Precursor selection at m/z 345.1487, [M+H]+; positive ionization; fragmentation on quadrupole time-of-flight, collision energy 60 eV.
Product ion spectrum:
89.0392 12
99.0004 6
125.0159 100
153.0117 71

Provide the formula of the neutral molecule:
C18H21ClN4O
Annotated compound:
1-(4-chloro-3-methylbenzoyl)-4-{1H,4H,5H,6H-pyrrolo[3,4-c]pyrazol-1-yl}piperidine
In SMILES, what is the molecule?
Cc1cc(C(=O)N2CCC(n3ncc4c3CNC4)CC2)ccc1Cl
